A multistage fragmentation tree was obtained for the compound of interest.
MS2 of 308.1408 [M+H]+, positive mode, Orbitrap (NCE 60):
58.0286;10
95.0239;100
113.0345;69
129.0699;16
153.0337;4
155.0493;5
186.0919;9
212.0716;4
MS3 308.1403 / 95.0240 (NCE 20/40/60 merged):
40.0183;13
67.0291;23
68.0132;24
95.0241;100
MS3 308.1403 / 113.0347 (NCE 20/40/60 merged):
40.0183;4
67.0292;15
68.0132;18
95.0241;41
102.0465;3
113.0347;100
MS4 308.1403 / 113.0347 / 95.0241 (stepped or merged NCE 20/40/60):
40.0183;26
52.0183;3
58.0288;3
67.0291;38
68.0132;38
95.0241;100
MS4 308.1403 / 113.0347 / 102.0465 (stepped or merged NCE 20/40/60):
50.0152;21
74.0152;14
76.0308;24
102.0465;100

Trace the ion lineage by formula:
C18H18N3O2+, minus C14H15NO gives C4H3N2O+
FORMULA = C18H17N3O2
SMILES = CNC(=O)c1ccc2cc(C3(O)CCn4cncc43)ccc2c1
NAME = Orteronel
